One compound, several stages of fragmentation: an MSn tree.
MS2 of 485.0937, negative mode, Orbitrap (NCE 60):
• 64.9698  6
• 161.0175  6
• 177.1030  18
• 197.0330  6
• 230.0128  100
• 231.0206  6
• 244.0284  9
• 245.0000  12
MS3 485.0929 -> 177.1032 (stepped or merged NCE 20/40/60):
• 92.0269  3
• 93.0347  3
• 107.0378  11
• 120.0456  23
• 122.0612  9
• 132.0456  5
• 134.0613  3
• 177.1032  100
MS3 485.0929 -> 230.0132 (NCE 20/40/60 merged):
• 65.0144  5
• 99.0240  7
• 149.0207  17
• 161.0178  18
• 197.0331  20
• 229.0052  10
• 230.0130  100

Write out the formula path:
C20H20F3N4O3S2- -(C10H7F3N2O2S2)-> C10H13N2O-
adduct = [M-H]-
formula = C20H21F3N4O3S2
smiles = COc1cccc(N2CCN(S(=O)(=O)c3cc(-c4cc(C(F)(F)F)[nH]n4)sc3C)CC2)c1
name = 1-(3-METHOXYPHENYL)-4-({2-METHYL-5-[5-(TRIFLUOROMETHYL)-1H-PYRAZOL-3-YL]THIOPHEN-3-YL}SULFONYL)PIPERAZINE
